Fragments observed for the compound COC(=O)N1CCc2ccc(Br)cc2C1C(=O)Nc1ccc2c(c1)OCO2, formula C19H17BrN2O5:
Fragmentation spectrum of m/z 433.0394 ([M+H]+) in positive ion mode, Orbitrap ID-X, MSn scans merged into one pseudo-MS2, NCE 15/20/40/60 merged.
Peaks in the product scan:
# +++ (>30%)
144.0807, 267.9968
# ++ (5-30%)
42.0339, 145.0885, 224.0070
# + (<5%)
116.0619, 130.0650, 207.9758, 208.9836, 295.9917
